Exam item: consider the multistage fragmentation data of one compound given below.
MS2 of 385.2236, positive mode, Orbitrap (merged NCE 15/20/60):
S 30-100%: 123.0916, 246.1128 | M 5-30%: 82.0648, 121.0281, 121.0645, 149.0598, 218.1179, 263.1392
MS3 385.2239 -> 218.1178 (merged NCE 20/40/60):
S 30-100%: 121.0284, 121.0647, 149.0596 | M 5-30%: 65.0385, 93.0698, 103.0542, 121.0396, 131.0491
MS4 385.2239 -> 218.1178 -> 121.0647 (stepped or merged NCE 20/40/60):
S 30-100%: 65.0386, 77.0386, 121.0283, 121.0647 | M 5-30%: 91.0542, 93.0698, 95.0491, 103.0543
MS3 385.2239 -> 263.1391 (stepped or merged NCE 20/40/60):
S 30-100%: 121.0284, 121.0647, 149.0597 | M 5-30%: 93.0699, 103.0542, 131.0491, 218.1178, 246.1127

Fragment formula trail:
C21H29N4O3+ -(C8H13N3O)-> C13H16NO2+ -(C5H7NO)-> C8H9O+
C21H29N4O3+ -(C7H10N2)-> C14H19N2O3+
What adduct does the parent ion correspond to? [M+H]+
Molecular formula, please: C21H28N4O3
Can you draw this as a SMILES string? CCOc1ccccc1C(=O)N1CCCC1C(=O)NC(C)c1cn(C)nc1C
